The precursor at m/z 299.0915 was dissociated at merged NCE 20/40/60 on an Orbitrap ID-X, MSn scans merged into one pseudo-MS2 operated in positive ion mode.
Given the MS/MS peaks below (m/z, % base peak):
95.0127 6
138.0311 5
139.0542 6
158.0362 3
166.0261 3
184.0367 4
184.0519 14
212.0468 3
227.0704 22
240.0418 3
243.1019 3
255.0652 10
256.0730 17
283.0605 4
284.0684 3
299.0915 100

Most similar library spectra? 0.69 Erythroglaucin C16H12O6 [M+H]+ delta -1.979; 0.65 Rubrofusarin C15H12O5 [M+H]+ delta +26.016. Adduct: [M+H]+. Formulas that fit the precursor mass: C17H14O5 (+0.3 ppm), C15H16F2O2S (+1.1 ppm), C12H14F4O4 (+4.7 ppm); 24 CHNOPSFCl formulas within 5 ppm. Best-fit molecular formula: C17H14O5. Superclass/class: Phenylpropanoids and polyketides > Isoflavonoids. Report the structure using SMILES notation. COc1ccc(-c2coc3cc(OC)cc(O)c3c2=O)cc1.
